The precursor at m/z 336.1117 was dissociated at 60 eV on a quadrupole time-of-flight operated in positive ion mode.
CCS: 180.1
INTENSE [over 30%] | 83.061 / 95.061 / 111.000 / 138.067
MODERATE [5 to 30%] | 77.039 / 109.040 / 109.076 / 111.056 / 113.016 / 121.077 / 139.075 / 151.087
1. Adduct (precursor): [M+H]+
2. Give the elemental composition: C16H18ClN3O3
3. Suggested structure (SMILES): Cn1nccc1C1OCCC1NC(=O)COc1ccc(Cl)cc1
4. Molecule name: 2-(4-chlorophenoxy)-N-[(2S,3S)-2-(1-methyl-1H-pyrazol-5-yl)oxolan-3-yl]acetamide
